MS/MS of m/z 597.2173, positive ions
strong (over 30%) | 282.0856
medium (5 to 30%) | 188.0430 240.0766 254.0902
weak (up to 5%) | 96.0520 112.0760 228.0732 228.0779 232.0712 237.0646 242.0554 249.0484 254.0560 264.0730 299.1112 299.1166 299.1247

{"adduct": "[2M+H]+", "formula": "C13H13F3N4O", "precursor_ion": "C26H27F6N8O2+", "smiles": "N1C(=O)CCC(Nc2ccc(C(F)(F)F)c(C#N)n2)C1C", "instrument": "Bruker timsTOF Pro 2", "collision_energy": "60 eV", "ccs": "219.1"}
